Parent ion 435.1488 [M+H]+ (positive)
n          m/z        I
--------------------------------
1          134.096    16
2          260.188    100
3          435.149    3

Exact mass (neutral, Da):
434.1431
So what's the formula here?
C22H27ClN2O3S
The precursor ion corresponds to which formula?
C22H28ClN2O3S+
Annotate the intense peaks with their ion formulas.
260.188 C16H24N2O+, 134.096 C9H12N+
Substructure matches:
amide, aniline nitrogen, sulfonamide, benzene ring, aryl chloride
Structure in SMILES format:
Cc1ccc(N(CC(=O)NC2CCCCC2)S(=O)(=O)c2ccc(Cl)cc2)cc1C
Which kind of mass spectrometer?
Orbitrap ID-X
Collision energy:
NCE 20%
